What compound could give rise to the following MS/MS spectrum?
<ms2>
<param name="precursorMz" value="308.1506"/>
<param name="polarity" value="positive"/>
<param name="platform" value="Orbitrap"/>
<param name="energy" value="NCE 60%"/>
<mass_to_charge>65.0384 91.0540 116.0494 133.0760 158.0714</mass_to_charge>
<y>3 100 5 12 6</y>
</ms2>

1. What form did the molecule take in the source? [M+H]+
2. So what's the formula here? C17H17N5O
3. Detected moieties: alcohol; aniline nitrogen; benzene ring
4. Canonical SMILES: Nc1nc(NCc2ccccc2)nc(-c2ccccc2CO)n1
5. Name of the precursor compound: Ogerin
